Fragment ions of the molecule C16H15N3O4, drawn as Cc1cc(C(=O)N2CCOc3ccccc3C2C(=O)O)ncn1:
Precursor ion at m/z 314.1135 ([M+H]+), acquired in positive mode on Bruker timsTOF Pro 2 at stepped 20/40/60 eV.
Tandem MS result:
mz,intensity,formula
66.0337,8,
77.0385,2,C6H5+
93.0451,48,C5H5N2+
120.0560,31,C6H6N3+
121.0399,7,C6H5N2O+
133.0285,11,C8H5O2+
146.0717,2,C8H8N3+
148.0742,5,C9H10NO+
164.0821,100,C8H10N3O+
268.1081,57,C15H14N3O2+
314.1133,9,C16H16N3O4+
CCS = 169.9
